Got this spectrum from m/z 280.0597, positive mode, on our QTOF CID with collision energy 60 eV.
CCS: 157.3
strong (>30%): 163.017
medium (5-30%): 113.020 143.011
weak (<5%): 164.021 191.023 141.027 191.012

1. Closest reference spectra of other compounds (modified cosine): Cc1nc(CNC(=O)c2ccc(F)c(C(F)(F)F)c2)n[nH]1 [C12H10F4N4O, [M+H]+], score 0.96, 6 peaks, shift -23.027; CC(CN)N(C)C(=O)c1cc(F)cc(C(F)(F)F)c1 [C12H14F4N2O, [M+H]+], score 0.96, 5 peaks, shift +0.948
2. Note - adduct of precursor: [M+H]+
3. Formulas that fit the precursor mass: C11H9F4NO3 (+2.0 ppm), C11H18ClNOS2 (+2.1 ppm), C12H5N7O2 (+7.0 ppm), C8H10FN3O7 (+7.7 ppm); 40 CHNOPSFCl formulas within 10 ppm
4. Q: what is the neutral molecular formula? C11H9F4NO3
5. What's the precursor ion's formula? C11H10F4NO3+
6. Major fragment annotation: 163.017 C7H3F4+
7. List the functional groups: carboxylic acid, amide, benzene ring, trifluoromethyl, aryl fluoride
8. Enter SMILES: CC(NC(=O)c1cc(F)cc(C(F)(F)F)c1)C(=O)O
